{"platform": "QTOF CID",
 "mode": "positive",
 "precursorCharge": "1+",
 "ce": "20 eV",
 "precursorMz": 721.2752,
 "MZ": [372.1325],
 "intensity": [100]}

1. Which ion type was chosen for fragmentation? [2M+Na]+
2. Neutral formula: C20H19N3O3
